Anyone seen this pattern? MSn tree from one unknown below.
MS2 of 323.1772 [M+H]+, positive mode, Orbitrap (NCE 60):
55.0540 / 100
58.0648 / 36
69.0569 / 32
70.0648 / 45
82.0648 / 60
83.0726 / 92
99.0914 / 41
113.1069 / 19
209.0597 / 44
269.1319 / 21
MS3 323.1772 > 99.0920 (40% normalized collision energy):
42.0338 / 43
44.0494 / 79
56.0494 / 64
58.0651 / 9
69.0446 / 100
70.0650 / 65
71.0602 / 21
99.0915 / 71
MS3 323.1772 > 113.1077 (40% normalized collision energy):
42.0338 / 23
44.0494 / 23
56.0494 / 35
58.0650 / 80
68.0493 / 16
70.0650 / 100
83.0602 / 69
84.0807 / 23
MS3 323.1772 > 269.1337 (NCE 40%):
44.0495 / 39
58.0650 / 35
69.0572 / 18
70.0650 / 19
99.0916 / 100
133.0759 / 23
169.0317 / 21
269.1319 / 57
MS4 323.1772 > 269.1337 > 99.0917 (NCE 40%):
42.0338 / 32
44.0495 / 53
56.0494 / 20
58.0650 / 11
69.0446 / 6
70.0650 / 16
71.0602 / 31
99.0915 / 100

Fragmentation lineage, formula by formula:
C17H27N2O2S+ -(C12H16O2S)-> C5H11N2+
C17H27N2O2S+ -(C11H14O2S)-> C6H13N2+
C17H27N2O2S+ -(C4H6)-> C13H21N2O2S+ -(C8H10O2S)-> C5H11N2+
Q: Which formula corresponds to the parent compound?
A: C17H26N2O2S
Q: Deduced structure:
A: Cc1ccc(S(=O)(=O)N2CCCN(C3CCC3)CC2)cc1C
